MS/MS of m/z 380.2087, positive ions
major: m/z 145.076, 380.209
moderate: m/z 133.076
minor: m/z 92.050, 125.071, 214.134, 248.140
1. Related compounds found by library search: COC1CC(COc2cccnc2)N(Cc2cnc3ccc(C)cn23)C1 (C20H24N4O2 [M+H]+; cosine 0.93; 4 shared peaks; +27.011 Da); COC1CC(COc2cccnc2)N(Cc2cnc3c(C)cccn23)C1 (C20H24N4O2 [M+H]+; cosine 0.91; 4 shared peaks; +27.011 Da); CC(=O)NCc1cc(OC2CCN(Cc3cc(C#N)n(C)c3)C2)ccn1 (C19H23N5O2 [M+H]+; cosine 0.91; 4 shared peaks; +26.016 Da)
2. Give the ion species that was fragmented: [M+H]+
3. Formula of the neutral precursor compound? C21H25N5O2
4. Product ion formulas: 145.076 C9H9N2+; 133.076 C8H9N2+
5. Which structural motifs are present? amide; tertiary amine; pyridine; pyrrolidine; imidazole
6. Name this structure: N-[(4-{[1-({7-methylimidazo[1,2-a]pyridin-3-yl}methyl)pyrrolidin-3-yl]oxy}pyridin-2-yl)methyl]acetamide
7. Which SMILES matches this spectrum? CC(=O)NCc1cc(OC2CCN(Cc3cnc4cc(C)ccn34)C2)ccn1
8. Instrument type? Bruker timsTOF Pro 2
9. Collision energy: stepped 20/40/60 eV
10. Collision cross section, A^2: 184.8
